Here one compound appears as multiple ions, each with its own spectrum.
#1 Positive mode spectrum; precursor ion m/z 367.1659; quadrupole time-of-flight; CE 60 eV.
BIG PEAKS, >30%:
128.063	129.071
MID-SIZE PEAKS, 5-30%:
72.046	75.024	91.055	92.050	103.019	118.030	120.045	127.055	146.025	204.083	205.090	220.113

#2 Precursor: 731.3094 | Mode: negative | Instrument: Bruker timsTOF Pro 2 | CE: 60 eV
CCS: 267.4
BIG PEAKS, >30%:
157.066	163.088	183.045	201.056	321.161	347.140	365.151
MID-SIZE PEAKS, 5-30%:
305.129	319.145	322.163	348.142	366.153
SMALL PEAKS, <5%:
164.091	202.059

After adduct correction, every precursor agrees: 366.1586 from 367.1659 as [M+H]+, 366.1583 from 731.3094 as [2M-H]-.
Question: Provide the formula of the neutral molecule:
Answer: C21H22N2O4
Question: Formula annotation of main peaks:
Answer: from the [2M-H]- precursor, 365.151 C21H21N2O4-, 347.140 C21H19N2O3-, 321.161 C20H21N2O2-, 201.056 C12H9O3-, 163.088 C9H11N2O-
Question: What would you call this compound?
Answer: 2-({[3-(dimethylcarbamoyl)phenyl]carbamoyl}methyl)-2,3-dihydro-1H-indene-2-carboxylic acid
Question: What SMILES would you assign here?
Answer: CN(C)C(=O)c1cccc(NC(=O)CC2(C(=O)O)Cc3ccccc3C2)c1
